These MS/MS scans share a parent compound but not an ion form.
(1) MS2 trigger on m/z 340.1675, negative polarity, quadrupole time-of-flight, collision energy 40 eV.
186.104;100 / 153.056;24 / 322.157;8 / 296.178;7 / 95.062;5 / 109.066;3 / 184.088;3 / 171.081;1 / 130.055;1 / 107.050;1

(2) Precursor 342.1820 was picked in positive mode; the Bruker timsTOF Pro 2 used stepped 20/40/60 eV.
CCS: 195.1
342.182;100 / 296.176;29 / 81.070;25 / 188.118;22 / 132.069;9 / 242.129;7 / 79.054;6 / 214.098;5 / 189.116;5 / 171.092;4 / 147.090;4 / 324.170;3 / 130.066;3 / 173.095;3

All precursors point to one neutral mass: 341.1748 from 340.1675 as [M-H]-, 341.1747 from 342.1820 as [M+H]+.
FORMULA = C19H23N3O3
FRAGMENTS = from the [M+H]+ precursor, 296.176 C18H22N3O+; 242.129 C14H16N3O+; 188.118 C11H14N3+; 81.070 C6H9+; 79.054 C6H7+
SMILES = c1c(NC(=O)C2CCC(C(=O)O)CC2)cccc1-n1nc(C)cc1C
